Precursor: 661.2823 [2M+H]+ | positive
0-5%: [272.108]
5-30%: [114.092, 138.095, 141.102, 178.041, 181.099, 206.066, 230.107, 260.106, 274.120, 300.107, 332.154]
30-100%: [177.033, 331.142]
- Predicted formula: C18H19FN2O3
- MS2 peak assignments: 272.108 C16H15FNO2+, 141.102 C7H13N2O+, 114.092 C6H12NO+
- Annotated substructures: amide, lactam, benzene ring, piperidine, furan, aryl fluoride
- Predicted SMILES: Cc1ccc(F)c2oc(C(=O)N3CCCC4C(=O)N(C)CC43)cc12
- Identified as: (4aR,7aS)-1-(7-fluoro-4-methyl-1-benzofuran-2-carbonyl)-6-methyl-octahydro-1H-pyrrolo[3,4-b]pyridin-5-one
- Which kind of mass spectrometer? Bruker timsTOF Pro 2
- CE: 60 eV
- Collision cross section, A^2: 255.9
